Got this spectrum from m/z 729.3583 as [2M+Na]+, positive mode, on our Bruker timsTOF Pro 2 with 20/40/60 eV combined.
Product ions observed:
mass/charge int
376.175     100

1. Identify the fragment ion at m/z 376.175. C19H23N5NaO2+
2. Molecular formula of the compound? C19H23N5O2
3. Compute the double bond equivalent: 11
4. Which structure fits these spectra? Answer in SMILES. COc1ccc(CNC2CCC(=O)N(C)C2c2nccn2C)cc1C#N
